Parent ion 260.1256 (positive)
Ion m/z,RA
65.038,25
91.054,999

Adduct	[M+H]+
Neutral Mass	259.1184
Formula	C13H16F3NO
Precursor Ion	C13H17F3NO+
Fragments	91.054 C7H7+
Smiles	OCC1CN(Cc2ccccc2)CC1C(F)(F)F
Instrument	Orbitrap ID-X
Collision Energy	NCE 60%
